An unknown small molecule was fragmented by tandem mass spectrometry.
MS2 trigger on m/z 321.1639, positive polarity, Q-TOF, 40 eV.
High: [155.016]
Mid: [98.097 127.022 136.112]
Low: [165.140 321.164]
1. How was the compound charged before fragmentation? [M+H]+
2. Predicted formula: C17H24N2O2S
3. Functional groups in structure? ester; methoxy; tertiary amine; piperidine; pyrrolidine; thiophene
4. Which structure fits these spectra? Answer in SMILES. s1c(CN2CC3CN4CCCCC4C3C2)ccc1C(=O)OC
